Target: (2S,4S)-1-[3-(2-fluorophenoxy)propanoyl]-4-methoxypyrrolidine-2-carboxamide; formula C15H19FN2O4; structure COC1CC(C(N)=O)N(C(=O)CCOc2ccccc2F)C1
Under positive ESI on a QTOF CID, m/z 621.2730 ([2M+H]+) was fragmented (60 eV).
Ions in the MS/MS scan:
      idx       m/z  Relative       Ion
=======================================
        1  266.1191        20 C14H17FNO3+
        2  167.0503        11  C9H8FO2+
        3  100.0760       100  C5H10NO+
        4   68.0495         4    C4H6N+
